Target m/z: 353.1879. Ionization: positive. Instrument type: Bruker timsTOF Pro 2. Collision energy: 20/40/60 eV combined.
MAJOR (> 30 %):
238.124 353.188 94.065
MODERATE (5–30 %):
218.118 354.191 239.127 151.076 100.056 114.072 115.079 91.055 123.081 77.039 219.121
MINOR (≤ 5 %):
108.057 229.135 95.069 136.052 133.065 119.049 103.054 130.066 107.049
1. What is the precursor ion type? [M+H]+
2. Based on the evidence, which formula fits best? C18H25FN2O4
3. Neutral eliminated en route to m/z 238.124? C5H9NO2
4. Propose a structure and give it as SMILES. C1CN(C(=O)C2CC(F)CN2CCOc2cccc(OC)c2)CCO1
5. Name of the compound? 4-[(2S,4R)-4-fluoro-1-[2-(3-methoxyphenoxy)ethyl]pyrrolidine-2-carbonyl]morpholine
